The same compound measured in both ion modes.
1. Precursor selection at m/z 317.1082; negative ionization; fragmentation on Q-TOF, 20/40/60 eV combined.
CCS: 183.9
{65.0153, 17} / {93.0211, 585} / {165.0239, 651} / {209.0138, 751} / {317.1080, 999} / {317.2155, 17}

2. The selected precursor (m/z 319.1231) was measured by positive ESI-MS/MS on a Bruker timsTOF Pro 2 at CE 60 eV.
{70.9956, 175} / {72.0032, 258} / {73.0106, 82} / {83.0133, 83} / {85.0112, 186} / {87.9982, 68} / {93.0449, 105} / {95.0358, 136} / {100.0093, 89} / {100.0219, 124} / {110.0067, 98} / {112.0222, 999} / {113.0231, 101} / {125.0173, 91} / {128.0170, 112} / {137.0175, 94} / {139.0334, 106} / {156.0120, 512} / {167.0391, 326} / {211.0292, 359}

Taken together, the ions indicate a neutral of 318.1155 from 317.1082 as [M-H]-, 318.1158 from 319.1231 as [M+H]+.
Formula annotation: C15H18N4O2S
Q: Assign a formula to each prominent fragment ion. from the [M-H]- precursor, 209.0138 C7H5N4O2S-, 165.0239 C6H5N4S-
Proposed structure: [nH]1cnnc1-c1nc(C)c(C(=O)OC(CC#C)C(C)(C)C)s1
Name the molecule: 2,2-dimethylhex-5-yn-3-yl 4-methyl-2-(4H-1,2,4-triazol-3-yl)-1,3-thiazole-5-carboxylate
